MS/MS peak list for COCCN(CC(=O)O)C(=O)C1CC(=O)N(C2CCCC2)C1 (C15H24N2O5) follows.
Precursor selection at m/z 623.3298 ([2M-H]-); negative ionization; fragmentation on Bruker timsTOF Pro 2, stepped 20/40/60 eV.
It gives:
132.066: 5 / 138.056: 4 / 170.082: 4
178.088: 25 / 180.103: 4 / 267.171: 3
311.161: 100
